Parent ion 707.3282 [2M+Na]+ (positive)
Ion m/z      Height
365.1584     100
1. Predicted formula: C18H22N4O3
2. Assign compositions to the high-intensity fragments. 365.1584 C18H22N4NaO3+
3. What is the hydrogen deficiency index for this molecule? 10
4. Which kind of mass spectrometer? Bruker timsTOF Pro 2
5. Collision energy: 60 eV
6. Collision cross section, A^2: 267.9
